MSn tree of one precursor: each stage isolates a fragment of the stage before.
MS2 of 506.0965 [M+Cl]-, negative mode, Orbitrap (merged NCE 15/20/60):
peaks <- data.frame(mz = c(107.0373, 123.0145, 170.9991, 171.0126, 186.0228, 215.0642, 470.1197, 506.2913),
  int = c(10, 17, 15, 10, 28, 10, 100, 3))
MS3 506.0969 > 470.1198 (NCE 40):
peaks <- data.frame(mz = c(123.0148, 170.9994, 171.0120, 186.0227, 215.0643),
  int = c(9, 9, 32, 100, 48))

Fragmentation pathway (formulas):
C23H25ClN3O4S2- -(ClH)-> C23H24N3O4S2-
Q: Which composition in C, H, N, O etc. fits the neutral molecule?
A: C23H25N3O4S2
Q: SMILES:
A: COc1ccc(S(=O)(=O)NCCCC(=O)Nc2ccc(Sc3ccc(N)cc3)cc2)cc1
Q: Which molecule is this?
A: BI-6C9
